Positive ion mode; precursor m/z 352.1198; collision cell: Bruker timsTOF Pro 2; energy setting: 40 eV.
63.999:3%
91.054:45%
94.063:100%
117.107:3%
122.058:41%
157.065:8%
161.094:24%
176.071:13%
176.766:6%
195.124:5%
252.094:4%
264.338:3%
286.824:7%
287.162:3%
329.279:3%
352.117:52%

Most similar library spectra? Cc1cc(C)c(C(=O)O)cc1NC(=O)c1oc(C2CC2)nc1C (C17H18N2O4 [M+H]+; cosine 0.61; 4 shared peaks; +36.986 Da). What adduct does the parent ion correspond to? [M+Na]+. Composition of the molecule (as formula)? C15H23NO5S. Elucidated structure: O(C)c1cc(C)c(S(=O)(=O)CC(=O)N(C)C(C)C)cc1OC.
